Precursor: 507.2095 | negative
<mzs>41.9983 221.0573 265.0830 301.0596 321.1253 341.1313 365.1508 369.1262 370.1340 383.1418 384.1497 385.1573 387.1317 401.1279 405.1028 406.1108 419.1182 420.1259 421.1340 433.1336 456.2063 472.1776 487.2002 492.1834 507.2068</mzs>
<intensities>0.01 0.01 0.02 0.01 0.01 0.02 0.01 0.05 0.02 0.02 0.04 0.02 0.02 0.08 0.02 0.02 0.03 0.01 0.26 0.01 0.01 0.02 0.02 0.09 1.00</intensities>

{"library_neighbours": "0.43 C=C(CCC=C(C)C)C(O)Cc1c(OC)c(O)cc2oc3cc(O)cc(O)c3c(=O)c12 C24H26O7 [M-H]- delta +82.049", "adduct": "[M-H]-", "neutral_mass": "508.2165", "candidate_formulas": "C24H31ClF2N6O2 (+0.5 ppm), C27H30ClFN6O (+2.8 ppm), C21H37FN4O5S2 (-4.3 ppm), C19H28N10O7 (+5.0 ppm); 165 CHNOPSFCl formulas within 5 ppm", "formula": "C24H31ClF2N6O2", "neutral_losses": "CH3 (a methyl radical) to 492.1834", "groups": "alcohol; aniline nitrogen; benzene ring; piperidine; imidazole; pyrimidine; aryl chloride", "smiles": "CC1CN(c2ncc(Cl)c(Nc3ccc4c(c3)n(CCC(C)(C)O)c(=O)n4C)n2)CC(C)C1(F)F", "instrument": "Orbitrap ID-X, MSn scans merged into one pseudo-MS2", "collision_energy": "merged NCE 20/40/60"}
